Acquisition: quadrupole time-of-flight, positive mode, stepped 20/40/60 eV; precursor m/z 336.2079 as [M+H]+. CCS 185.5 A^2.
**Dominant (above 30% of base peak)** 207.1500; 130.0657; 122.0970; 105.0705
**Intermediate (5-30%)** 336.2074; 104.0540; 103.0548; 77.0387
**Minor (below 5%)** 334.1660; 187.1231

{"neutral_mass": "335.1998", "precursor_ion": "C21H26N3O+", "fragments": "207.1500 C12H19N2O+; 130.0657 C9H8N+; 105.0705 C8H9+", "diagnostic_ions": "77.0387 = phenyl", "formula": "C21H25N3O", "rdbe": "11", "groups": "amide, tertiary amine, nitrile, benzene ring", "name": "2-{[1-(4-cyanophenyl)ethyl](ethyl)amino}-N-(2-phenylethyl)acetamide", "smiles": "CCN(CC(=O)NCCc1ccccc1)C(C)c1ccc(C#N)cc1"}
